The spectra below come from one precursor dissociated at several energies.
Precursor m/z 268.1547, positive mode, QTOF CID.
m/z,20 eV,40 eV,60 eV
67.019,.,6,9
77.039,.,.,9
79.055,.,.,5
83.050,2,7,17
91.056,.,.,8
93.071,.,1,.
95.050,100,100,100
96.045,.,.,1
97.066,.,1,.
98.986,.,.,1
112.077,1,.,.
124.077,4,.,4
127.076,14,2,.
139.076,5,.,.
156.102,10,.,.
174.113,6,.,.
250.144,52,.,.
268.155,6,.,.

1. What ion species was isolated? [M+H]+
2. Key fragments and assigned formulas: 250.144 C14H20NO3+, 156.102 C8H14NO2+, 127.076 C7H11O2+, 95.050 C6H7O+, 83.050 C5H7O+
3. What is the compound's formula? C14H21NO4
4. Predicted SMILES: O=C(C=C1CCC1)NCC(C(=O)O)C1CCOCC1
